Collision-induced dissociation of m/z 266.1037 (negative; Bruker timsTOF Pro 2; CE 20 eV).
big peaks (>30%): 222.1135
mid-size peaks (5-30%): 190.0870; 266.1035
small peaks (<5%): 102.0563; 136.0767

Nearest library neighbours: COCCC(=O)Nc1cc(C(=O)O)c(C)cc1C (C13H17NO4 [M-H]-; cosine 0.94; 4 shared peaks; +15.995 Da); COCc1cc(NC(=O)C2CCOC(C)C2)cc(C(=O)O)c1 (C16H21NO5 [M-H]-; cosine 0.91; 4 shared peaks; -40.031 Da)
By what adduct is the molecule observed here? [M-H]-
Identify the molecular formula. C13H17NO5
Which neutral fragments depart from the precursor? CO2 (carbon dioxide) to 222.1135
Tentative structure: COCc1cc(NC(=O)C(C)OC)cc(C(=O)O)c1
